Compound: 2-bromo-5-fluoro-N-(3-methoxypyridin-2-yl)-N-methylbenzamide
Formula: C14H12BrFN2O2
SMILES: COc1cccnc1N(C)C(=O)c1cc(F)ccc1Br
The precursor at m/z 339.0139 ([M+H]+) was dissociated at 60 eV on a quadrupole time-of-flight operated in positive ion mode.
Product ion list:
<pre>
93.014 / 3 "C6H2F+"
94.022 / 27 "C6H3F+"
108.037 / 5
112.032 / 4
120.024 / 2 "C7H3FN+"
134.041 / 3 "C8H5FN+"
135.048 / 12 "C8H6FN+"
152.934 / 4 "C6H2Br+"
172.940 / 100 "C6H3BrF+"
186.955 / 7
198.943 / 11 "C7H3BrFN+"
200.941 / 46
213.966 / 15 "C8H6BrFN+"
</pre>
Ion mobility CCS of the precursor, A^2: 161.8
